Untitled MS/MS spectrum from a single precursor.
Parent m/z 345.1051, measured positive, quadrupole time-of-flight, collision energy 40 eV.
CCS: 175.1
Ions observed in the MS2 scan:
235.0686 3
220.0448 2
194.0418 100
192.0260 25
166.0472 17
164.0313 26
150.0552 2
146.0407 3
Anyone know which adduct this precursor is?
[M+H]+
Top-ranked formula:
C18H14F2N2O3
Structure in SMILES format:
O=C(c1cnc2c(F)ccc(F)c2c1)N1CCOC(c2ccco2)C1
